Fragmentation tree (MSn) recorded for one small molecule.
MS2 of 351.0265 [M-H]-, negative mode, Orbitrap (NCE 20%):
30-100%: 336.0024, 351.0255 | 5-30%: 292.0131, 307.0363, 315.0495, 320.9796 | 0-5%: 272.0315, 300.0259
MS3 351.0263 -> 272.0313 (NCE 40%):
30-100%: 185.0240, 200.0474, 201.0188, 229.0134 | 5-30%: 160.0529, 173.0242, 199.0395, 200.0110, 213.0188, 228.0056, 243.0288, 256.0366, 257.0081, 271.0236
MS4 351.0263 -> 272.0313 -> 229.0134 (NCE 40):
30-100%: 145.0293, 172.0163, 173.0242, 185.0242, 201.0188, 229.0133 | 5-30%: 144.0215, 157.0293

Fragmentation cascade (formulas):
C16H12ClO7- -(C2H4ClO)-> C14H8O6- -(C2H3O)-> C12H5O5-
- Give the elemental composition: C16H13ClO7
- Compound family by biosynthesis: Shikimates and Phenylpropanoids / Coumarins / Isocoumarins
- Elucidated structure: COC1=C(Cl)C(C)(O)c2c(oc(=O)c3c(O)cc(OC)cc23)C1=O
- Can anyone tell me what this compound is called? (1R)-2-chloro-1,7-dihydroxy-3,9-dimethoxy-1-methylbenzo[c]chromene-4,6-dione
- Organisms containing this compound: Rhizopycnis vagum
